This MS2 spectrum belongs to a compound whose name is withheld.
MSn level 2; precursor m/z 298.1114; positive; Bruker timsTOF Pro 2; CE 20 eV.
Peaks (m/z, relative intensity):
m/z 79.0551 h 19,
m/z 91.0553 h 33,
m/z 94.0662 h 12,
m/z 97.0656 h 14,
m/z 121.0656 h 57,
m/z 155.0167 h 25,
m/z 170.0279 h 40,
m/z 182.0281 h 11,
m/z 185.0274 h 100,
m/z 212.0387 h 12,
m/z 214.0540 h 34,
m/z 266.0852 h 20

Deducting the [M+H]+ adduct from the precursor gives 298.1114 - 1.0073 = 297.1041 Da.
Neutral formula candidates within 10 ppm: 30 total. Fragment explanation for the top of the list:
C12H13F2N5O2 +1.3 ppm, 100%
C14H19NO4S +2.2 ppm, 100%
C15H12FN5O +5.2 ppm, 100%
C8H20N5O3PS +5.6 ppm, 97%
The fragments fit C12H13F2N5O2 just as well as C14H19NO4S, but the true formula is C14H19NO4S (+2.2 ppm, RDBE 6).
Fragment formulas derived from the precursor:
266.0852 C13H16NO3S+, loss of methanol (CH4O)
214.0540 C9H12NO3S+, loss of C5H8O
185.0274 C8H9O3S+, loss of C6H11NO
170.0279 C7H8NO2S+, loss of C7H12O2
155.0167 C7H7O2S+, loss of C7H13NO2
121.0656 C8H9O+, loss of C6H11NO3S
97.0656 C6H9O+, loss of C8H11NO3S
91.0553 C7H7+, loss of C7H13NO4S; benzyl/tropylium
79.0551 C6H7+, loss of C8H13NO4S
Suggested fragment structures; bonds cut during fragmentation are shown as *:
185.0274 *S(=O)(=O)c1cccc(COC)c1
155.0167 *Cc1cccc(S(*)(=O)=O)c1
121.0656 *c1cccc(COC)c1
97.0656 *CC1C(C*)C1CO
So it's COCc1cccc(S(=O)(=O)N2CC3C(CO)C3C2)c1, which fits C14H19NO4S.
